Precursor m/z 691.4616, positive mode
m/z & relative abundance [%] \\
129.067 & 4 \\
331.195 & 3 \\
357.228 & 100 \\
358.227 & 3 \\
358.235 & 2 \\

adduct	[2M+Na]+
neutral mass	334.2369
formula	C18H30N4O2
precursor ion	C36H60N8NaO4+
smiles	CC(C)CC1COCCN1C(=O)NCCc1cn2c(n1)CCCC2
instrument	Bruker timsTOF Pro 2
collision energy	40 eV
ccs	266.1
